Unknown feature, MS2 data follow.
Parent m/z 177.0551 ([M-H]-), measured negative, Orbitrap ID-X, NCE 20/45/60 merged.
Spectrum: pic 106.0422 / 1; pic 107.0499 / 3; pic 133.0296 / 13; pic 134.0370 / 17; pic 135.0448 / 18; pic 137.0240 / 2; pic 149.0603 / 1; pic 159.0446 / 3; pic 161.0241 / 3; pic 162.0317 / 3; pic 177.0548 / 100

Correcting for [M-H]-, the parent compound comes out at 177.0551 + 1.0073 = 178.0624 Da.
Exam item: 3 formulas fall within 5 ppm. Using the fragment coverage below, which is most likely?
C5H11ClN4O +1.3 ppm, 48%
C8H12F2S -2.3 ppm, 12%
C10H10O3 -3.5 ppm, 80%
Formula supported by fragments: C10H10O3, -3.5 ppm, RDBE 6.
Interpretation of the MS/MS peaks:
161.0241 C9H5O3-, loss of CH4
159.0446 C10H7O2-, loss of water (H2O)
135.0448 C8H7O2-, loss of C2H2O
134.0370 C8H6O2-, loss of C2H3O
133.0296 C8H5O2-, loss of C2H4O
107.0499 C7H7O-, loss of C3H2O2
Fragment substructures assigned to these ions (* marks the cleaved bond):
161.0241 *C(=O)C=Cc1ccc(O)c(O)c1
135.0448 *C=Cc1ccc(O)c(O)c1
134.0370 *C=Cc1ccc(O)c(O)c1
133.0296 *C=Cc1ccc(O)c(O)c1
Organisms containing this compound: Inonotus obliquus, Inonotus hispidus
Spectrum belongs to Osmundacetone (C10H10O3); structure given as CC(=O)C=Cc1ccc(O)c(O)c1.
